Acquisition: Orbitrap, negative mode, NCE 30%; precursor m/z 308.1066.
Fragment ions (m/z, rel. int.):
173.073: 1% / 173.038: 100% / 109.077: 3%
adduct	[M-H]-
neutral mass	309.1147
candidate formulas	C17H15F4N (-0.6 ppm), C12H21FNO5P (-0.8 ppm), C14H19N3O3S (-2.7 ppm), C12H13F2N7O (-3.5 ppm); 18 CHNOPSFCl formulas within 5 ppm
formula	C14H19N3O3S
fragments	173.038 C6H9N2O2S-
groups	phenol, aniline nitrogen, sulfonamide, benzene ring, pyrazole
smiles	CCc1ccc(O)c(NS(=O)(=O)c2c(C)nn(C)c2C)c1
